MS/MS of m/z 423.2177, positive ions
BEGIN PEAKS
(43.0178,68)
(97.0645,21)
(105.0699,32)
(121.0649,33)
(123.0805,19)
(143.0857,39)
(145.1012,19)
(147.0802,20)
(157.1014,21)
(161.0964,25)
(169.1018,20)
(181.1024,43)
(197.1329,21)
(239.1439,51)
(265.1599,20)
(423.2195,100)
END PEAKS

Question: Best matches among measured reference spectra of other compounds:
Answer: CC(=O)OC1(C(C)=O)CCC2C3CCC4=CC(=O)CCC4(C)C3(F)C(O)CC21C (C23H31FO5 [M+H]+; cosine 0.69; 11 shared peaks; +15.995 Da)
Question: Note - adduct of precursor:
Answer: [M+H]+
Question: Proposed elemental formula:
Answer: C23H31FO6
Question: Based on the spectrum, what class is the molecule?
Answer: Pregnane steroids
Question: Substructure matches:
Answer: ester, ketone, alcohol, steroid-type tetracycle
Question: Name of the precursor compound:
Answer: Fludrocortisone acetate
Question: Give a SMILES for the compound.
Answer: CC(=O)OCC(=O)C1(O)CCC2C3CCC4=CC(=O)CCC4(C)C3(F)C(O)CC21C
Question: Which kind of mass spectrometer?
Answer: Orbitrap ID-X
Question: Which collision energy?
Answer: stepped or merged NCE 20/45/60
